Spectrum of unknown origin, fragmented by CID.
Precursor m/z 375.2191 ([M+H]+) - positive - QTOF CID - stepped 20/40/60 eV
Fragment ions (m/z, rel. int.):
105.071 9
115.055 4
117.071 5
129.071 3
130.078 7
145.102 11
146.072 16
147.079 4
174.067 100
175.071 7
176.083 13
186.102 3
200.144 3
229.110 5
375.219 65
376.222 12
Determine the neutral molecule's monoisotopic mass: 374.2107. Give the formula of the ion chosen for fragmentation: C23H27N4O+. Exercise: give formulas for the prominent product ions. 176.083 C9H10N3O+; 174.067 C9H8N3O+; 146.072 C8H8N3+. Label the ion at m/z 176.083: C9H10N3O+. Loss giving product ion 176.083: C14H17N. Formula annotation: C23H26N4O. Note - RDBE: 13. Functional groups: amide, benzene ring, pyridine, pyrazole. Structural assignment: Cc1ccccc1C1CC(N(C(=O)c2cnc3c(c2)c(C)nn3C)C2CC2)C1.
